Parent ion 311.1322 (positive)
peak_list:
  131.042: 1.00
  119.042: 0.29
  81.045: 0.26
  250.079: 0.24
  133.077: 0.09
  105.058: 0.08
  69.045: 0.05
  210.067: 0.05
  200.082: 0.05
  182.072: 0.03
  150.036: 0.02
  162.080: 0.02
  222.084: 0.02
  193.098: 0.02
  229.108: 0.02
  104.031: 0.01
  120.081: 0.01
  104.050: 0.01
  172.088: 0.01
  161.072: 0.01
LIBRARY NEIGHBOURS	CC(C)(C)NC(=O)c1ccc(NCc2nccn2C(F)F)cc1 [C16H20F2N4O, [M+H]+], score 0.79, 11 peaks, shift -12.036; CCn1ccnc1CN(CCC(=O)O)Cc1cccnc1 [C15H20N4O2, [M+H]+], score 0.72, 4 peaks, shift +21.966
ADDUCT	[M+H]+
CANDIDATE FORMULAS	C14H16F2N4O2 (+2.6 ppm), C16H23ClN2S (-6.8 ppm), C17H23FS2 (+7.7 ppm); 37 CHNOPSFCl formulas within 10 ppm
FORMULA	C14H16F2N4O2
PRECURSOR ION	C14H17F2N4O2+
FRAGMENTS	250.079 C12H10F2N3O+; 131.042 C5H5F2N2+; 119.042 C4H5F2N2+; 81.045 C4H5N2+; 69.045 C3H5N2+
RDBE	8
GROUPS	amide, aniline nitrogen, benzene ring, imidazole
SMILES	CON(C)C(=O)c1ccc(NCc2nccn2C(F)F)cc1
INSTRUMENT	Bruker timsTOF Pro 2
COLLISION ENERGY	40 eV
CCS	172.4
